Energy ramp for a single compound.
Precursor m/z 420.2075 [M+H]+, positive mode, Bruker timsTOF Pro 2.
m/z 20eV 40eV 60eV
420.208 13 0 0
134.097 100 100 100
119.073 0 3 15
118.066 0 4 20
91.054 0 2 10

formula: C20H29N5O3S
smiles: Cc1cc(NC(=O)CN(C)Cc2ccccc2N(C)C)n(C2CCS(=O)(=O)C2)n1
